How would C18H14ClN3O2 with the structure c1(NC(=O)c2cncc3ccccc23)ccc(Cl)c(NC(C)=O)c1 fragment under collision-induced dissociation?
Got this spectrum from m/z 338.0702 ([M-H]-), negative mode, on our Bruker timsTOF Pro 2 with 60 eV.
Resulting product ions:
101.0384,100
101.0716,3
102.0315,11
102.0346,11
128.0502,80
167.0006,11
CCS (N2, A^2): 192.8
